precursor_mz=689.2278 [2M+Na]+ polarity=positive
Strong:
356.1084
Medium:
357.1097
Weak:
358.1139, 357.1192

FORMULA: C18H17F2NO3
INSTRUMENT: Bruker timsTOF Pro 2
COLLISION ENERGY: 40 eV
CCS: 256.9
